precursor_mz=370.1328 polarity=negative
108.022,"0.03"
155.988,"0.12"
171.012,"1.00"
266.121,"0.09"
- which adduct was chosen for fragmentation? [M+HCOO]-
- Identify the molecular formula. C16H23NO4S
- Determine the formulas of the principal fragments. 266.121 C14H20NO2S-, 171.012 C7H7O3S-, 155.988 C6H4O3S-
- Resolved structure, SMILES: CS(=O)(=O)c1ccc(OCC(=O)NC2CCCCCC2)cc1
- MS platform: Bruker timsTOF Pro 2
- Energy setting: 40 eV
- Collision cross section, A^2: 191.1
